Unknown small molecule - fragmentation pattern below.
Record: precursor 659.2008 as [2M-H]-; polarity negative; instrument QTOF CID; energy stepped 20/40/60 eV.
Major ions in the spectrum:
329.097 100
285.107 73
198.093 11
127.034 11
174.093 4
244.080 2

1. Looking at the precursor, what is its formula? C34H35N4O6S2-
2. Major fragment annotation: 329.097 C17H17N2O3S-; 285.107 C16H17N2OS-; 174.093 C11H12NO-; 127.034 C5H7N2S-
3. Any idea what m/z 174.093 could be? C11H12NO-
4. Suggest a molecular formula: C17H18N2O3S
5. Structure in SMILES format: O=C(O)c1csc(CCNC(=O)C2CCc3ccccc3C2)n1
